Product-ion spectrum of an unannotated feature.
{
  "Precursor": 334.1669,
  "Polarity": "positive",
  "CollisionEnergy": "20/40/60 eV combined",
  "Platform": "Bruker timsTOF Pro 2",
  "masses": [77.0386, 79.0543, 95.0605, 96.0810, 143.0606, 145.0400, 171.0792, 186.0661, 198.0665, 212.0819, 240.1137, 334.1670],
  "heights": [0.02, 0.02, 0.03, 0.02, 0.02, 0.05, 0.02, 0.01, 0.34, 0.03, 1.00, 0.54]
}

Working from [M+H]+: M = 334.1669 - 1.0073 = 333.1596 Da.
36 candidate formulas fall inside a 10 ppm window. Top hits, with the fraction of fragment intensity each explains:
C16H20FN5O2 -1.4 ppm, 100%
C19H19N5O +2.0 ppm, 100%
C17H24N3O2P -3.0 ppm, 100%
Candidate C19H19N5O preferred (+2.0 ppm, RDBE 13); candidates such as C16H20FN5O2 achieve the same coverage only with more heteroatom kinds.
Major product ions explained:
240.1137 C14H14N3O+, loss of C5H6N2
212.0819 C12H10N3O+, loss of C7H10N2
198.0665 C11H8N3O+, loss of C8H12N2
95.0605 C5H7N2+, loss of C14H13N3O
Bond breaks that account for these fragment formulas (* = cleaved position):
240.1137 *C(=O)Nc1ccccc1-c1ncc2n1CCCC2
212.0819 *c1ccccc1NC(=O)c1ccc(C)nn1
198.0665 *c1ccc(C(=O)Nc2ccccc2*)nn1
95.0605 *c1ccc(C)nn1
Assigned: N-(2-{5H,6H,7H,8H-imidazo[1,5-a]pyridin-3-yl}phenyl)-6-methylpyridazine-3-carboxamide / C19H19N5O / Cc1ccc(C(=O)Nc2ccccc2-c2ncc3n2CCCC3)nn1
